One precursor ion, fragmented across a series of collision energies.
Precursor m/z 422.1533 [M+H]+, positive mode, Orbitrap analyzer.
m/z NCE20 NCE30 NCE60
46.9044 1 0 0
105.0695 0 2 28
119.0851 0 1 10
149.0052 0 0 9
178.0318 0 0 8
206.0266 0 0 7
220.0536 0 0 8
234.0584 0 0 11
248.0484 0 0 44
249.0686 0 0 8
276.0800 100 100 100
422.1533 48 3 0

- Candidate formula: C23H23N3O3S
- Assign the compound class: Benzoxazinones
- Which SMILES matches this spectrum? CCN1C(=O)COc2ccc(-c3csc(NC(=O)CCc4ccc(C)cc4)n3)cc21
